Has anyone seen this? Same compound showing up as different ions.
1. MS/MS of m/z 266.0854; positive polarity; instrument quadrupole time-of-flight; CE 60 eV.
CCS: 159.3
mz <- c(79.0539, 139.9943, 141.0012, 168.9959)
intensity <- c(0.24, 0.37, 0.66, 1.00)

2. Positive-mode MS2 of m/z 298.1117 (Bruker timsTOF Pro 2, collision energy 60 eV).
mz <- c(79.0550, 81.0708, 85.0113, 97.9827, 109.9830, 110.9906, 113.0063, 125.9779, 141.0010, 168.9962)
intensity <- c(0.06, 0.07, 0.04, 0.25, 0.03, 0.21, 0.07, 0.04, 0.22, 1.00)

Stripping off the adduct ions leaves 297.1043 from 266.0854 as [M+H-CH3OH]+, 297.1044 from 298.1117 as [M+H]+.
1. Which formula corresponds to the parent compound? C14H19NO4S
2. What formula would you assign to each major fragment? from the [M+H]+ precursor, 168.9962 C7H5O3S+, 141.0010 C6H5O2S+, 110.9906 C5H3OS+, 97.9827 C4H2OS+, 81.0708 C6H9+
3. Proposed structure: COC(=O)c1ccc(C(=O)NC2CCCCC2OC)s1
